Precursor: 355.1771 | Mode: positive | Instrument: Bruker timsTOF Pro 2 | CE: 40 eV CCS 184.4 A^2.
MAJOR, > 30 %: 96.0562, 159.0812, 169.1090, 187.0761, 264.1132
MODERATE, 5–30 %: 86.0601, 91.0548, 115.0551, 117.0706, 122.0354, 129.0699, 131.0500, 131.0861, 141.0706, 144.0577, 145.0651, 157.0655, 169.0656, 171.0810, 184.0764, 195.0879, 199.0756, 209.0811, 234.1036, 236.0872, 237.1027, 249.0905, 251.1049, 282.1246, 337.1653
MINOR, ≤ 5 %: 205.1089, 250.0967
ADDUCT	[M+H]+
FORMULA	C19H22N4O3
GROUPS	amide, benzene ring, pyrazole
SMILES	O=C(Nc1ccn(CC(=O)N(C)C)n1)C1CC12CCOc1ccccc12
